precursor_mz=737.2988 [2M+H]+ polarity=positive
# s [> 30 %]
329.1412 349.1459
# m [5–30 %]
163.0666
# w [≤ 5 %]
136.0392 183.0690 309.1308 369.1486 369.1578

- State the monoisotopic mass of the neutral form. 368.1460
- Neutral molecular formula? C17H19F3N4O2
- Give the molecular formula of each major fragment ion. 329.1412 C17H18FN4O2+, 163.0666 C9H8FN2+
- Detected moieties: amide, pyridine, imidazole, trifluoromethyl
- Can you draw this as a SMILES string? CN(CC1CCc2nc(C(F)(F)F)cn2C1)C(=O)c1ccn(C)c(=O)c1
- Which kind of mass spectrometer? Bruker timsTOF Pro 2
- Collision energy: 60 eV
- Collision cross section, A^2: 246.5
